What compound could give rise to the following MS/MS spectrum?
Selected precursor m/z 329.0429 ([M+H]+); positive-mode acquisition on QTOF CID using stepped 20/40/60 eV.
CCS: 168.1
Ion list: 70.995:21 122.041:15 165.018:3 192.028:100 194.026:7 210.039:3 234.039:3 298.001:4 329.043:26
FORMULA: C13H13FN2O3S2
SMILES: CNC(=O)CS(=O)(=O)Cc1csc(-c2ccc(F)cc2)n1
NAME: 2-{[2-(4-fluorophenyl)-1,3-thiazol-4-yl]methanesulfonyl}-N-methylacetamide
